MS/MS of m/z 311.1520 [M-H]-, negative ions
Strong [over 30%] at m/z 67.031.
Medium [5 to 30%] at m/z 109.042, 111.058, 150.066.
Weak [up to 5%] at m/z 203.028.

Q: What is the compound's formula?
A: C17H20N4O2
Q: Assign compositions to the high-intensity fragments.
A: 150.066 C7H8N3O-; 109.042 C5H5N2O-; 67.031 C3H3N2-
Q: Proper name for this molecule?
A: N-[1-(3-phenylpropanoyl)pyrrolidin-3-yl]-1H-pyrazole-3-carboxamide
Q: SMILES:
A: O=C(NC1CCN(C(=O)CCc2ccccc2)C1)c1cc[nH]n1
Q: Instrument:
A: Bruker timsTOF Pro 2
Q: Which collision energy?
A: 60 eV
Q: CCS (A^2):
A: 176.6
